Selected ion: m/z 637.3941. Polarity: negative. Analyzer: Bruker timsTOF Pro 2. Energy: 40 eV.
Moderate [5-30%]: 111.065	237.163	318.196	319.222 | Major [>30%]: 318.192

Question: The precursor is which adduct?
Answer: [2M-H]-
Question: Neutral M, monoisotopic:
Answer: 319.2008
Question: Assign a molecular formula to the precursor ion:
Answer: C32H49N10O4-
Question: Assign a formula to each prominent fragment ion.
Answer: 318.192 C16H24N5O2-; 237.163 C13H21N2O2-
Question: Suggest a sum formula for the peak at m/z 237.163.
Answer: C13H21N2O2-
Question: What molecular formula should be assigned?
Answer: C16H25N5O2
Question: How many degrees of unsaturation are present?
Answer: 7
Question: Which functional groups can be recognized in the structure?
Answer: amide; lactam
Question: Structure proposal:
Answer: CC1CCC(N2CC(C(=O)N(C)Cc3nnc[nH]3)CC2=O)CC1
